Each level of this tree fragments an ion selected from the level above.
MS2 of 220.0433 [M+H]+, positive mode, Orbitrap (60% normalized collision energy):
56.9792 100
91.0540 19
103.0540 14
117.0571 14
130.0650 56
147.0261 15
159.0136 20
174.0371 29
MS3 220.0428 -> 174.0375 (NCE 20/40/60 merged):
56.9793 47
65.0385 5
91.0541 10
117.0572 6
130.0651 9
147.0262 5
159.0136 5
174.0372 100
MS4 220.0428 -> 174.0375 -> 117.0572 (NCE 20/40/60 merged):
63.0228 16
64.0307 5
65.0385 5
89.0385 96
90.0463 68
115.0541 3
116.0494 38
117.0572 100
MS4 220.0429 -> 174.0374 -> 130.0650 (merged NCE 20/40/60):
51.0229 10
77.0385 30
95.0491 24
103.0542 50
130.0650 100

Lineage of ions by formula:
C11H10NO2S+ -(CH2O2)-> C10H8NS+ -(CS)-> C9H8N+
Top-ranked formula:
C11H9NO2S
Structure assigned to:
2-(4-methylphenyl)-1,3-thiazole-4-carboxylic Acid
Propose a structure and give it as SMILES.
Cc1ccc(-c2nc(C(=O)O)cs2)cc1
